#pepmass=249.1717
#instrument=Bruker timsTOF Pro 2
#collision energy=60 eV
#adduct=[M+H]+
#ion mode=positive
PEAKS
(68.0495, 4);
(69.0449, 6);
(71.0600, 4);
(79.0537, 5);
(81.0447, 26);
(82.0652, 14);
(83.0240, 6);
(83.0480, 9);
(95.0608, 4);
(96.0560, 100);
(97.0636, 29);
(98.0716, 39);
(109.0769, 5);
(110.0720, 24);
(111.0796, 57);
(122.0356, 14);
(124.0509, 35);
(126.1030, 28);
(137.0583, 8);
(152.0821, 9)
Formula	C13H20N4O
Groups	urea, pyrazole
Name	3-{bicyclo[3.1.0]hexan-3-yl}-1-(3-ethyl-1-methyl-1H-pyrazol-5-yl)urea
Smiles	CCc1cc(NC(=O)NC2CC3CC3C2)n(C)n1
